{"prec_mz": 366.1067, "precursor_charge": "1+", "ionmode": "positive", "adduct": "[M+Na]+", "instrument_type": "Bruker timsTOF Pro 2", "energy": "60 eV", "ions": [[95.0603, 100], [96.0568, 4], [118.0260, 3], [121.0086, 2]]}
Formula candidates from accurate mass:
C17H17N3O5 (+1.9 ppm), C13H24F2NO3PS (-2.3 ppm), C12H18ClF4N5 (-3.5 ppm), C18H18FN3OS (+5.9 ppm); 69 CHNOPSFCl formulas within 10 ppm
Proposed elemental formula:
C17H17N3O5
Give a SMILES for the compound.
c1(-c2cc(C(=O)OCc3cnn(C)c3)no2)cc(OC)ccc1OC
